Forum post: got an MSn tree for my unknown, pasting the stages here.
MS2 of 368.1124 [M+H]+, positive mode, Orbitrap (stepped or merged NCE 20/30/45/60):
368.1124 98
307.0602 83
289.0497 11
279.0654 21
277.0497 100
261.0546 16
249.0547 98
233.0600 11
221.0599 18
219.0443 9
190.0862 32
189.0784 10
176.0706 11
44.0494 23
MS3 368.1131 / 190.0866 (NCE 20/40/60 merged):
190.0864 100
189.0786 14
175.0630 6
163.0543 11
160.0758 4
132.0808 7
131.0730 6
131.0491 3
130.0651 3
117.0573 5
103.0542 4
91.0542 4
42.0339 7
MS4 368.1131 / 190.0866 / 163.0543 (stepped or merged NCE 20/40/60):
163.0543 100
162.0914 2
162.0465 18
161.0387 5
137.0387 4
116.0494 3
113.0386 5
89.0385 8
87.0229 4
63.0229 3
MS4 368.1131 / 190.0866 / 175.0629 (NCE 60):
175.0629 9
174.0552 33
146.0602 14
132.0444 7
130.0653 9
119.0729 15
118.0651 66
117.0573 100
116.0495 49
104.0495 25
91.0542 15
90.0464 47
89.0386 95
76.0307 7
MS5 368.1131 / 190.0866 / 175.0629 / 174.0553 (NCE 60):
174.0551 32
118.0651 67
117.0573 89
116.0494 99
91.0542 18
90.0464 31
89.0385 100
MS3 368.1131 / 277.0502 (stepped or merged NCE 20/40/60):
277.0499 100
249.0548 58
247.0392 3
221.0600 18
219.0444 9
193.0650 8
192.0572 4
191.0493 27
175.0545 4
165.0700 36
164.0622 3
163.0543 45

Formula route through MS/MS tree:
C20H18NO6+, minus C9H6O4 gives C11H12NO2+, minus CH3 gives C10H9NO2+, minus H gives C10H8NO2+
C20H18NO6+, minus C3H9NO2 gives C17H9O4+
{"formula": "C20H17NO6", "smiles": "CN1CCc2cc3c(cc2C1C1OC(=O)c2c1ccc1c2OCO1)OCO3", "name": "bicuculline", "reported_from": "Fumaria parviflora, Fumaria vaillantii, Corydalis sibirica, Corydalis decumbens, among others"}
